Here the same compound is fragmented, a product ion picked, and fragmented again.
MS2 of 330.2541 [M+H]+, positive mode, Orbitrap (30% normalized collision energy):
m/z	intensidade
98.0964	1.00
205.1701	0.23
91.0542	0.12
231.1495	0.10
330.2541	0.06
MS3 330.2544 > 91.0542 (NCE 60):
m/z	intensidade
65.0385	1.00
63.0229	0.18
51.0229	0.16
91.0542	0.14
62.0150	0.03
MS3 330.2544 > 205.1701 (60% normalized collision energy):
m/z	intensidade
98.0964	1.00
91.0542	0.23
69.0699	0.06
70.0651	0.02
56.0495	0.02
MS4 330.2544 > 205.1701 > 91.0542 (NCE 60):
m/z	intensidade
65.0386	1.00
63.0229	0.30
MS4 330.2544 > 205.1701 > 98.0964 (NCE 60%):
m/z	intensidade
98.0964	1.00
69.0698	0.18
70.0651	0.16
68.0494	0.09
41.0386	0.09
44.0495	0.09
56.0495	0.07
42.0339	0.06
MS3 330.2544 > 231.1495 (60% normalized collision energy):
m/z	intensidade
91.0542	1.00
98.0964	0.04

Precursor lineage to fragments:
C20H32N3O+ -(C13H25N3O)-> C7H7+
C20H32N3O+ -(C7H11NO)-> C13H21N2+ -(C6H14N2)-> C7H7+
C20H32N3O+ -(C7H11NO)-> C13H21N2+ -(C7H9N)-> C6H12N+
C20H32N3O+ -(C6H13N)-> C14H19N2O+
formula: C20H31N3O
smiles: O=C(NC1CCCCC1)N(Cc1ccccc1)CC1CCNCC1
